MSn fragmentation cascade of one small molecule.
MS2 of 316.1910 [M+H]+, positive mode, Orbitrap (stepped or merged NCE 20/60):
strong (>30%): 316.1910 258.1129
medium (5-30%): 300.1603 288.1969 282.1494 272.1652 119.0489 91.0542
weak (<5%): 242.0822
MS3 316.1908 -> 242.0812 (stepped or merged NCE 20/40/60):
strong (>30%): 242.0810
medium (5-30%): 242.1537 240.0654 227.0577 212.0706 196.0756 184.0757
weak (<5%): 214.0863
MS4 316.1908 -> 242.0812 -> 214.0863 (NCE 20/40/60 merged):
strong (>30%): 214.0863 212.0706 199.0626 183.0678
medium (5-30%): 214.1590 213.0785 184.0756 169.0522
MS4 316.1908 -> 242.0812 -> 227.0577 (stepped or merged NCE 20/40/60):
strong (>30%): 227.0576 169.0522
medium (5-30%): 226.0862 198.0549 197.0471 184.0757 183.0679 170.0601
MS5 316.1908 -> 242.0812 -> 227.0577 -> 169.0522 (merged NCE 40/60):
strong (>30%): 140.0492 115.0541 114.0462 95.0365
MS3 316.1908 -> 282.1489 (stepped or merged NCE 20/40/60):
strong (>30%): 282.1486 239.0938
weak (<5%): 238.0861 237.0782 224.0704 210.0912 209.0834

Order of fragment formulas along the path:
C19H26NO3+ -(C5H14)-> C14H12NO3+ -(CO)-> C13H12NO2+
C19H26NO3+ -(C5H14)-> C14H12NO3+ -(CH3)-> C13H9NO3+ -(C2H2O2)-> C11H7NO+
C19H26NO3+ -(CH6O)-> C18H20NO2+
Formula	C19H25NO3
Smiles	COc1cc2c(cc1OC)C1=CC(=O)C(CC(C)C)CN1CC2
